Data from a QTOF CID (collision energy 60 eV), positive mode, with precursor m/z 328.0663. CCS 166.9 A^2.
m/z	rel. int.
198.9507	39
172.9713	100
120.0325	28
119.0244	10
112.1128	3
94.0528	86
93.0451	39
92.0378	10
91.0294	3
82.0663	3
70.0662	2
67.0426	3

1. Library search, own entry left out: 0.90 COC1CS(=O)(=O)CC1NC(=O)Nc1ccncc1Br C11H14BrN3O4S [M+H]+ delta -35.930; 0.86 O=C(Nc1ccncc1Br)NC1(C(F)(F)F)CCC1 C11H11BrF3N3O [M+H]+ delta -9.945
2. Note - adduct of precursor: [M+H]+
3. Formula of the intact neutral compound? C13H18BrN3O2
4. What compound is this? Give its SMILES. CC(C)(O)CN(C(=O)Nc1ccncc1Br)C1CC1
